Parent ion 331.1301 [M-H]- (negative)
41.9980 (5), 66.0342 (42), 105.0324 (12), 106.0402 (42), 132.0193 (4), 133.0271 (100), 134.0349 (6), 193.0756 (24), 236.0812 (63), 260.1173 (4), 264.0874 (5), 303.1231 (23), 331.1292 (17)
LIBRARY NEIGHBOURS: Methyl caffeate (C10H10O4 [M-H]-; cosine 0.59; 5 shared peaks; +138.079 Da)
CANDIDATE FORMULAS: C11H26Cl2N4O3 (-2.5 ppm), C18H16N6O (-3.6 ppm), C13H27F2O3PS (-3.9 ppm); 30 CHNOPSFCl formulas within 5 ppm
FORMULA: C18H16N6O
SMILES: O=C(Nc1cccn2nnnc12)C(Cc1ccccc1)n1cccc1
INSTRUMENT: Orbitrap ID-X
COLLISION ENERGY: NCE 20%
